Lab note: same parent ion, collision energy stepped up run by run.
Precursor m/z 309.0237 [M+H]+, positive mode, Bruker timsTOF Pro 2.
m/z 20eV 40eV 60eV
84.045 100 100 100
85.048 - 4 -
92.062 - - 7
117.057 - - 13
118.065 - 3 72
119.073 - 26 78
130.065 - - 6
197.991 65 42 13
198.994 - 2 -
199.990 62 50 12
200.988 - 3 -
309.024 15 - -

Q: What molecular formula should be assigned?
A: C13H13BrN2O2
Q: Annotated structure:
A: O=C1CCC(C(=O)N2CCc3ccc(Br)cc32)N1
